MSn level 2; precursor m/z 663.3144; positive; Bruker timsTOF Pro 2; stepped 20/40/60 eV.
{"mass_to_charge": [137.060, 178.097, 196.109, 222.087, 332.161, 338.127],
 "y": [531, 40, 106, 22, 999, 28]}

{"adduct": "[2M+H]+", "neutral_mass": "331.1532", "formula": "C17H21N3O4", "fragments": "332.161 C17H22N3O4+; 196.109 C9H14N3O2+; 178.097 C9H12N3O+; 137.060 C8H9O2+", "smiles": "c1(C(=O)N2CCCCC2c2[nH]ncc2C(=O)O)c(C)oc(C)c1C"}
